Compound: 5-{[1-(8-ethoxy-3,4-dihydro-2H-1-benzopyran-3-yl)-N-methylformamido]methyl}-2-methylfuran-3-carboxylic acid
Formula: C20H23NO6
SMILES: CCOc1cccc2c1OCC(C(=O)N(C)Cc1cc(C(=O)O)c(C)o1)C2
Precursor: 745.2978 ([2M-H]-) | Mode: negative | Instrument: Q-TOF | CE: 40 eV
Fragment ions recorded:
124.0775 3
126.0562 3
178.0865 2
234.1146 3
262.1076 8
274.1099 2
328.1560 18
372.1451 100
